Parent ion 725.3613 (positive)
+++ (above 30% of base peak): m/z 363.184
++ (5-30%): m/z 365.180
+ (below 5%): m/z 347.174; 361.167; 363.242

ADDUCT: [2M+H]+
FORMULA: C20H27ClN2O2
RDBE: 8
INSTRUMENT: Bruker timsTOF Pro 2
COLLISION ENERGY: 20 eV
CCS: 265.4
